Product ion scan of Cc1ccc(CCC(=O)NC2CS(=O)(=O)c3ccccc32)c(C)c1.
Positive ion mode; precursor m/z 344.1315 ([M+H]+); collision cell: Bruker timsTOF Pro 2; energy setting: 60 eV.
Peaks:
m/z 133.1017 = 7 = C10H13+; 119.0859 = 100 = C9H11+; 117.0703 = 7 = C9H9+; 115.0547 = 4 = C9H7+; 105.0700 = 6 = C8H9+; 103.0548 = 10 = C8H7+; 91.0544 = 19 = C7H7+; 77.0387 = 4 = C6H5+.
